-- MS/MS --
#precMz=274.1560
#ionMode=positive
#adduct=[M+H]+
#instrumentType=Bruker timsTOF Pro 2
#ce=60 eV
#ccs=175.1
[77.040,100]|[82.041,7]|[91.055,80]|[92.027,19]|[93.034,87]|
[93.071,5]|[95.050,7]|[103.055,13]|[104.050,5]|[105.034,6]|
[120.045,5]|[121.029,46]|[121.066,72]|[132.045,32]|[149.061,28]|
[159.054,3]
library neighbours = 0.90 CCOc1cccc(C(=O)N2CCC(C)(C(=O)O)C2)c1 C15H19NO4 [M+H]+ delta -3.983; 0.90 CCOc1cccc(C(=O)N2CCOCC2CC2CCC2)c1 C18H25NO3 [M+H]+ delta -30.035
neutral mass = 273.1477
candidate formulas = C10H22F3N3S (+0.3 ppm), C15H19N3O2 (+3.6 ppm), C10H19F4N3O (+8.4 ppm); 14 CHNOPSFCl formulas within 10 ppm
formula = C15H19N3O2
fragments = 121.066 C8H9O+, 121.029 C7H5O2+, 93.034 C6H5O+, 91.055 C7H7+, 77.040 C6H5+
diagnostic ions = 105.034 = benzoyl; 77.040 = phenyl
smiles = CCOc1cccc(C(=O)Nc2cnn(C(C)C)c2)c1
